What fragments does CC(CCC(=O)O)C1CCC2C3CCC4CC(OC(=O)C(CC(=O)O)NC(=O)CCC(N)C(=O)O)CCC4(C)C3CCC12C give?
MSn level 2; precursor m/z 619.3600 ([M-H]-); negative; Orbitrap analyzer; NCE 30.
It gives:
619.3583 12 C33H51N2O9-
243.0610 67 C9H11N2O6-
225.0506 9 C9H9N2O5-
199.0716 25 C8H11N2O4-
181.0612 13 C8H9N2O3-
145.0613 100 C5H9N2O3-
128.0348 17 C5H6NO3-
86.0242 31 C3H4NO2-
